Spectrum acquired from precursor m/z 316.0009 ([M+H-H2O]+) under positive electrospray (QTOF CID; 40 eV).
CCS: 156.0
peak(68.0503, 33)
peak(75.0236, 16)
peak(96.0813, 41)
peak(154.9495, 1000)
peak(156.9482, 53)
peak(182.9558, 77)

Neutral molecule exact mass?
333.0034
Elemental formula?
C12H16BrNO3S
What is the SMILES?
CN(CC1(CO)CC1)S(=O)(=O)c1cccc(Br)c1
